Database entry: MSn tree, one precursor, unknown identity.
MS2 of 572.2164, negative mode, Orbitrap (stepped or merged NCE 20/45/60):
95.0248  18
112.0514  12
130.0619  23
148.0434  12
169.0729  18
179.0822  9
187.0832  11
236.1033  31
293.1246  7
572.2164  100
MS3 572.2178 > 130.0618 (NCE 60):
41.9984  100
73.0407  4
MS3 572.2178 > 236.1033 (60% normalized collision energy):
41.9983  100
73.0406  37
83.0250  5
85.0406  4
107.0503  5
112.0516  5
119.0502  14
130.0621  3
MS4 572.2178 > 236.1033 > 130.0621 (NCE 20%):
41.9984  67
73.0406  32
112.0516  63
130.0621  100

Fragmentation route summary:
C27H34N5O7S- -(C23H26N2O5S)-> C4H8N3O2-
C27H34N5O7S- -(C16H20N2O4S)-> C11H14N3O3- -(C7H6O)-> C4H8N3O2-
Question: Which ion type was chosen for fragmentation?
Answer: [M-H]-
Question: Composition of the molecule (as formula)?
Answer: C27H35N5O7S
Question: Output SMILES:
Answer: Oc1ccc(CC(N)C(=O)NCC(=O)NCC(=O)NC(Cc2ccccc2)C(=O)NC(CCSC)C(=O)O)cc1
Question: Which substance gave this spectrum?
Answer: MET-enkephalin
